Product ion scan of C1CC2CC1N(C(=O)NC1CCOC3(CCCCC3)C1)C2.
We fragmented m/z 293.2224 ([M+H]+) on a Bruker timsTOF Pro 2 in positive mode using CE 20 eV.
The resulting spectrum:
124.077 8 C7H10NO+
135.117 4 C10H15+
141.103 100 C7H13N2O+
153.128 12 C10H17O+
167.118 4 C9H15N2O+
197.129 18 C10H17N2O2+
293.223 69 C17H29N2O2+
